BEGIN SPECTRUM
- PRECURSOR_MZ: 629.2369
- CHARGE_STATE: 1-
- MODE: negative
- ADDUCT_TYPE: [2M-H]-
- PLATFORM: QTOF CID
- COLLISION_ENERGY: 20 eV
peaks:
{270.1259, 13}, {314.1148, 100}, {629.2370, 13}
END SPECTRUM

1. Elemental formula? C16H17N3O4
2. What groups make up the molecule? carboxylic acid, amide, benzene ring, pyrazole
3. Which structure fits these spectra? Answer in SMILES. O=C(O)c1ccn(-c2cccc(CNC(=O)C3CCOC3)c2)n1
